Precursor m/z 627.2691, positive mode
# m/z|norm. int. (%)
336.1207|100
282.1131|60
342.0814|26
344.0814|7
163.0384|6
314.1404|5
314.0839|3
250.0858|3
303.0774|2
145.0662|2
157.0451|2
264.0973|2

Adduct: [2M+H]+
Formula: C18H19NO4
Precursor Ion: C36H39N2O8+
Smiles: COC(=O)c1cccc(C(=O)Nc2cccc(C(C)OC)c2)c1
Name: methyl 3-{[3-(1-methoxyethyl)phenyl]carbamoyl}benzoate
Instrument: Bruker timsTOF Pro 2
Collision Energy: stepped 20/40/60 eV
Ccs: 237.6
